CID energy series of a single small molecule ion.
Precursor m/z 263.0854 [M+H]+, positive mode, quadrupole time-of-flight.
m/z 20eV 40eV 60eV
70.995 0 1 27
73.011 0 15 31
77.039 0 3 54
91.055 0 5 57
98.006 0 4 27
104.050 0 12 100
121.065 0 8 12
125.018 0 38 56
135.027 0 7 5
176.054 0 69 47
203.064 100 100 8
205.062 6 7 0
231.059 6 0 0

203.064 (C11H11N2S+) rules the low-energy spectrum, and 104.050 (C7H6N+) rules the high-energy one.
fragments: 203.064 C11H11N2S+; 125.018 C5H5N2S+; 121.065 C8H9O+; 104.050 C7H6N+; 98.006 C4H4NS+; 91.055 C7H7+; 77.039 C6H5+
formula: C13H14N2O2S
smiles: N(C(=O)C(OC)c1ccccc1)c1nc(C)cs1
